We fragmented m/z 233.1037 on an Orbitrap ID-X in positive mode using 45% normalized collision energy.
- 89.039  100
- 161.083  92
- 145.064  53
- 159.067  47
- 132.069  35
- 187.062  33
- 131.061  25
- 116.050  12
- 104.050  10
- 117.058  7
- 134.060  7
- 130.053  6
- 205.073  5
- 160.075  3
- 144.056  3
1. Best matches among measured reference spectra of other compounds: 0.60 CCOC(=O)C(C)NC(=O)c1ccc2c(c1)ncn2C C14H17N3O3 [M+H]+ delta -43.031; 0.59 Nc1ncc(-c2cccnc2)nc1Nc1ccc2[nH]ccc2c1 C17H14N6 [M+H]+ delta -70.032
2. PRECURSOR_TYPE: [M+H]+
3. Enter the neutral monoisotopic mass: 232.0960
4. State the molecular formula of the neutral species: C11H12N4O2
5. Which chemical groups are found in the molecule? carbamate; benzene ring
6. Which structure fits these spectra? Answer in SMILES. CCOC(=O)NNc1nncc2ccccc12
7. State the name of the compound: todralazine
